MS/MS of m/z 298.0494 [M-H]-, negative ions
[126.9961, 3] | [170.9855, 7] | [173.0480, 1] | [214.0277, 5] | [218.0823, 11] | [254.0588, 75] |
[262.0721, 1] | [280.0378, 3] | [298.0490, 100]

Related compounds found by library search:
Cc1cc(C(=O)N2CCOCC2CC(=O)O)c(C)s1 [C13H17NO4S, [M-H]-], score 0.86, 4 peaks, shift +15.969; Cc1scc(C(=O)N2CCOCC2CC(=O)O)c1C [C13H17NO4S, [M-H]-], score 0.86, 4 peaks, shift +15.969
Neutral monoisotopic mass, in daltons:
299.0561
Give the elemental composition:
C13H14ClNO5
What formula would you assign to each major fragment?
280.0378 C13H11ClNO4-; 254.0588 C12H13ClNO3-; 218.0823 C12H12NO3-; 214.0277 C9H9ClNO3-
NEUTRAL_LOSSES:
H2O (water) to 280.0378, CO2 (carbon dioxide) to 254.0588
Detected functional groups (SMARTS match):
carboxylic acid, amide, phenol, benzene ring, morpholine, aryl chloride
Output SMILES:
c1(C(=O)N2CCOC(CC(=O)O)C2)cc(O)ccc1Cl
Title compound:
2-[4-(2-chloro-5-hydroxybenzoyl)morpholin-2-yl]acetic acid
Instrument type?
Bruker timsTOF Pro 2
Collision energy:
20 eV
